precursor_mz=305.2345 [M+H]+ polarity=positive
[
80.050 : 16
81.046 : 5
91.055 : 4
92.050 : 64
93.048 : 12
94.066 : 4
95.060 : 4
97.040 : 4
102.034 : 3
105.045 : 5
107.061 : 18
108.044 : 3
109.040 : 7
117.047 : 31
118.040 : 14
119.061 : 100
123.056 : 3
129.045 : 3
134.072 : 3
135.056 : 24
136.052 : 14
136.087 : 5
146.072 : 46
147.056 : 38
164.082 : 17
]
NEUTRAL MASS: 304.2263
FORMULA: C17H28N4O
SMILES: C(C)(C)(C)C1CC(N(C)C(=O)c2cn[nH]c2C2CCNC2)C1
INSTRUMENT: Bruker timsTOF Pro 2
COLLISION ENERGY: 60 eV
CCS: 180.2
